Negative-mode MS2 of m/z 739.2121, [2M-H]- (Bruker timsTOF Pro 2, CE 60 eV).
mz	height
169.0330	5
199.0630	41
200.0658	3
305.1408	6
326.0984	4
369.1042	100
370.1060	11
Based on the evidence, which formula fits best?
C18H18N4O3S
Assigned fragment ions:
199.0630 C10H7N4O-; 169.0330 C8H9O2S-
Suggested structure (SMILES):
Cc1nc(-c2cccc(NC(=O)c3cc(S(C)(=O)=O)ccc3C)c2)n[nH]1
